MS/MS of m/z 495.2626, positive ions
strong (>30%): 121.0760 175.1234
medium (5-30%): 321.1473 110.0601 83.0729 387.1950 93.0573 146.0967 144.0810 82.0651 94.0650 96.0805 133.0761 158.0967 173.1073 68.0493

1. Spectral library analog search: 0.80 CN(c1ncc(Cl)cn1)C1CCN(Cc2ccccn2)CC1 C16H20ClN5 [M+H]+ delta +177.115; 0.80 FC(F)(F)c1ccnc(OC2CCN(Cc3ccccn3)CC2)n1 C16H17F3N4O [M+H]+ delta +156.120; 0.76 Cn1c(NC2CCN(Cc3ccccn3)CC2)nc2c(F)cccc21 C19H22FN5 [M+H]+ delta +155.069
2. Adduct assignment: [M+H]+
3. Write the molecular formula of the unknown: C28H30N8O
4. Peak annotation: 387.1950 C22H23N6O+, 321.1473 C17H17N6O+, 175.1234 C11H15N2+, 146.0967 C10H12N+, 144.0810 C10H10N+, 121.0760 C7H9N2+, 93.0573 C6H7N+, 83.0729 C5H9N+
5. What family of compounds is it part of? Indoles
6. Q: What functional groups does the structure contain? tertiary amine, benzene ring, pyridine, indole, piperidine, morpholine, pyrazole
7. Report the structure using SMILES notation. c1cncc(CN2CCC(n3ncc4c(N5CCOCC5)nc(-c5ccc6[nH]ccc6c5)nc43)CC2)c1
8. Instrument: Orbitrap ID-X
9. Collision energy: NCE 60
